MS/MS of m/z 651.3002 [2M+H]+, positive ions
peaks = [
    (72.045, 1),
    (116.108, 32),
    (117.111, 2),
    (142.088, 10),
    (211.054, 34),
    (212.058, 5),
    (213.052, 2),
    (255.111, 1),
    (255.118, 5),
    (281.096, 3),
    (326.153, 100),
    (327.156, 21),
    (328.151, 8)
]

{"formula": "C15H23N3O3S", "groups": "amide; urea; morpholine; thiophene", "smiles": "CCNC(=O)c1cc(NC(=O)N2CCOCC2CC)c(C)s1", "instrument": "Bruker timsTOF Pro 2", "collision_energy": "40 eV", "ccs": "249.3"}
